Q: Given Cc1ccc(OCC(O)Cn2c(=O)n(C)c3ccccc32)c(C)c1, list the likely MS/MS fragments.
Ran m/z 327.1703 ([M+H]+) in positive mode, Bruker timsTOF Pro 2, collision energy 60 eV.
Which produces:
161.0721 : 88 "C9H9N2O+"; 149.0714 : 18 "C8H9N2O+"; 148.0638 : 16 "C8H8N2O+"; 133.0769 : 100 "C8H9N2+"; 131.0497 : 13 "C9H7O+"; 119.0610 : 21 "C7H7N2+"; 105.0708 : 15 "C8H9+"; 92.0505 : 47
CCS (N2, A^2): 178.6
